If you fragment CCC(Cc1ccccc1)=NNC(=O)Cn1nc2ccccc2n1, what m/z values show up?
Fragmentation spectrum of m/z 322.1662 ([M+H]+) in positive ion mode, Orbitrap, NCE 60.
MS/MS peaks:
strong (>30%): 91.0539 [C7H7+] 105.0695
medium (5-30%): 79.0538 [C6H7+] 103.0538 [C8H7+] 117.0569 [C8H7N+] 118.0648 [C8H8N+] 120.0553 [C6H6N3+] 129.0695 [C10H9+] 130.0648 [C9H8N+] 131.0852 [C10H11+] 143.0726 [C10H9N+] 144.0804 [C10H10N+] 146.0961 [C10H12N+] 203.1175 [C12H15N2O+]
weak (<5%): 112.0629 158.0959
